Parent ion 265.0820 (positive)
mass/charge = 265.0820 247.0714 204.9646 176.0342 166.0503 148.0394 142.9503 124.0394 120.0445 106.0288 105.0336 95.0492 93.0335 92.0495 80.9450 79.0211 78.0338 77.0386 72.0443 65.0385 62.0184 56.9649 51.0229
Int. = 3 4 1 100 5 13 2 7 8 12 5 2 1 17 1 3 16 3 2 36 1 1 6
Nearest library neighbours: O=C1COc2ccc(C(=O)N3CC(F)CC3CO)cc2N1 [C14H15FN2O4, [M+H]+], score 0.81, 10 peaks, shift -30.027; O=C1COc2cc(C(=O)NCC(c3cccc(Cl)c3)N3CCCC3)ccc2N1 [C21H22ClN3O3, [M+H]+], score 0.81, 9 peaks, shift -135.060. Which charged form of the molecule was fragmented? [M+H]+. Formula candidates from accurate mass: C12H12N2O5 (+0.4 ppm), C12H18ClFOS (-1.4 ppm), C7H15F3N2O3S (-3.1 ppm); 15 CHNOPSFCl formulas within 5 ppm. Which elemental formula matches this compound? C12H12N2O5. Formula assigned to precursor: C12H13N2O5+. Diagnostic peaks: 105.0336 = benzoyl, 77.0386 = phenyl. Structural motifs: carboxylic acid; amide; lactam; benzene ring. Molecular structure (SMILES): O=C(O)CCNC(=O)c1ccc2c(c1)OCC(=O)N2. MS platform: Orbitrap ID-X, MSn scans merged into one pseudo-MS2. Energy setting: stepped or merged NCE 15/20/40/60.
